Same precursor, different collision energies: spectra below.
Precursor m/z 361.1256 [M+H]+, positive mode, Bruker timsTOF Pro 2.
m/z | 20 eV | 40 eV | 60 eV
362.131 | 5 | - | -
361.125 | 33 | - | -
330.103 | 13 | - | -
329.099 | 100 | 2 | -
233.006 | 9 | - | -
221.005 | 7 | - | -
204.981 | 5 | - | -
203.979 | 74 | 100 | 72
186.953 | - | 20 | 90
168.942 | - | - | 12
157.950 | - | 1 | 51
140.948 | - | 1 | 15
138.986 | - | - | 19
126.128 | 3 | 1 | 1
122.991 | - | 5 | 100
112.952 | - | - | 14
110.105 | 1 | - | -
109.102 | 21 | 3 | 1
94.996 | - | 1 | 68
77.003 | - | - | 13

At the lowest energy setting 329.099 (C14H21N2O3S2+) is the base peak; at the highest, 122.991 (C6H3OS+) is.
{"fragments": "329.099 C14H21N2O3S2+; 203.979 C6H6NO3S2+; 186.953 C6H3O3S2+; 168.942 C6HO2S2+; 157.950 C5H2O2S2+; 140.948 C5HOS2+; 122.991 C6H3OS+; 112.952 C4HS2+", "formula": "C15H24N2O4S2", "smiles": "CCCC1(COC)CCCN1C(=O)c1sc(S(N)(=O)=O)cc1C"}
